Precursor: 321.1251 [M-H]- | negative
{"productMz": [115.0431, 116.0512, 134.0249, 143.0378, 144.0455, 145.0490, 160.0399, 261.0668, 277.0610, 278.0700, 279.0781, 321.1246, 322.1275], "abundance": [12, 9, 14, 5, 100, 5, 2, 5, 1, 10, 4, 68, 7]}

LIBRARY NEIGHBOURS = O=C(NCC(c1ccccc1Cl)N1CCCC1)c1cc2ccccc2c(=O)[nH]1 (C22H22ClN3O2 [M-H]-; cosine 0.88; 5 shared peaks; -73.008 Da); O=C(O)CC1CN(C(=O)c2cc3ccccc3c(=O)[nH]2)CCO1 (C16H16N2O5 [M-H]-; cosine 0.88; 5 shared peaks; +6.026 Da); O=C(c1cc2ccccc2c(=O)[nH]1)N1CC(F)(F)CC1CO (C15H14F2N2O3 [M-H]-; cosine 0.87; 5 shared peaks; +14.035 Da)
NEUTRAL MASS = 322.1317
FORMULA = C19H18N2O3
FRAGMENTS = 144.0455 C9H6NO-, 134.0249 C7H4NO2-, 115.0431 C8H5N-
SMILES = CCCOc1ccccc1NC(=O)c1cc2ccccc2c(=O)[nH]1
INSTRUMENT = Bruker timsTOF Pro 2
COLLISION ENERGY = stepped 20/40/60 eV
CCS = 176.8
